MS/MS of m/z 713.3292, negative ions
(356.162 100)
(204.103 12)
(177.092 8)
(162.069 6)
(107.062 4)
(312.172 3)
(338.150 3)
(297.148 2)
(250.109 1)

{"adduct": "[2M-H]-", "formula": "C19H23N3O4", "fragments": "356.162 C19H22N3O4-, 204.103 C12H14NO2-, 177.092 C11H13O2-", "smiles": "COc1cc2c(cc1OC)C(CC(=O)O)N(Cc1nccnc1C)CC2", "instrument": "Bruker timsTOF Pro 2", "collision_energy": "40 eV", "ccs": "265.6"}
